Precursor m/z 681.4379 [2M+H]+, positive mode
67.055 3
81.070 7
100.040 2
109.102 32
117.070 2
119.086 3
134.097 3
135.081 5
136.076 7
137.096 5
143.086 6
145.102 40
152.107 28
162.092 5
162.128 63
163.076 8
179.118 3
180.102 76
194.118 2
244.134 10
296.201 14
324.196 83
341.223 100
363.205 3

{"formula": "C21H28N2O2", "fragments": "341.223 C21H29N2O2+, 324.196 C21H26NO2+, 180.102 C10H14NO2+", "smiles": "O=C1CC(C(=O)NCC2CCc3ccccc3C2)C2CCCCC2N1", "instrument": "Bruker timsTOF Pro 2", "collision_energy": "60 eV", "ccs": "257.8"}
